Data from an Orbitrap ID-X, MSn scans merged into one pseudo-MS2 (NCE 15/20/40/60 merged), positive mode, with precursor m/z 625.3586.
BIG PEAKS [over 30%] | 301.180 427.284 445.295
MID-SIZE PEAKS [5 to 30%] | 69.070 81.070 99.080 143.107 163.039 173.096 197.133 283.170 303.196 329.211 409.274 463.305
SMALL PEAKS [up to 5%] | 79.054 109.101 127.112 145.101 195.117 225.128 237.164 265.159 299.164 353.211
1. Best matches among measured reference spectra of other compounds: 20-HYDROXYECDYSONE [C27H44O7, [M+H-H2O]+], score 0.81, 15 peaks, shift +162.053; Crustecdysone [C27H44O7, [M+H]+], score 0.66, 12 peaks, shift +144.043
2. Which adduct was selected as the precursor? [M+H-H2O]+
3. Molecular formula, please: C33H54O12
4. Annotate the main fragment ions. 463.305 C27H43O6+, 445.295 C27H41O5+, 427.284 C27H39O4+, 409.274 C27H37O3+, 303.196 C19H27O3+, 301.180 C19H25O3+, 81.070 C6H9+, 69.070 C5H9+
5. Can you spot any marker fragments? 69.070 = prenyl cation
6. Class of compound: Lipids and lipid-like molecules > Steroids and steroid derivatives > Bile acids, alcohols and derivatives
7. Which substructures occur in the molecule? ketone; alcohol; glycoside; steroid-type tetracycle
8. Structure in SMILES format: CC(C)(CCC(O)C(C)(O)C1CCC2(O)C3=CC(=O)C4CC(O)C(O)CC4(C)C3CCC12C)OC1OC(CO)C(O)C(O)C1O
9. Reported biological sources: Rhaponticum carthamoides, Pfaffia iresinoides
